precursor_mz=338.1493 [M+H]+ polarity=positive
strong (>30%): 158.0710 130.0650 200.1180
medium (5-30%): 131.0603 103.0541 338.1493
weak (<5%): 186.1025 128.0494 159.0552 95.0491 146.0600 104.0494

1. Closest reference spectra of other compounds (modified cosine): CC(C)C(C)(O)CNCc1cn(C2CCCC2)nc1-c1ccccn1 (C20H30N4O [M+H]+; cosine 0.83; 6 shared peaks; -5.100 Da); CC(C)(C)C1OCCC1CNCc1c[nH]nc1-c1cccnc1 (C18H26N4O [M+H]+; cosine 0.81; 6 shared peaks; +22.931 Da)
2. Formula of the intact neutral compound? C19H19N3O3
3. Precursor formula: C19H20N3O3+
4. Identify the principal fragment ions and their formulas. 200.1180 C12H14N3+, 186.1025 C11H12N3+, 158.0710 C9H8N3+
5. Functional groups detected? aldehyde; phenol; benzene ring; pyridine; pyrazole
6. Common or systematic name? Voxelotor
7. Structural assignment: C(=O)c1c(O)cccc1OCc1cccnc1-c1ccnn1C(C)C
8. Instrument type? Orbitrap ID-X
9. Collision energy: NCE 15/20/30/60 merged
